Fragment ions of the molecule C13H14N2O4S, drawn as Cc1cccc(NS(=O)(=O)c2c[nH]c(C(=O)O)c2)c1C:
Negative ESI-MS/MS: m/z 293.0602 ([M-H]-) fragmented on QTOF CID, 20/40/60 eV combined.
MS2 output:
BEGIN PEAKS
249.070 [100]
293.060 [50]
128.989 [36]
81.021 [13]
185.108 [13]
145.077 [12]
183.035 [10]
120.082 [9]
END PEAKS
CCS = 160.6
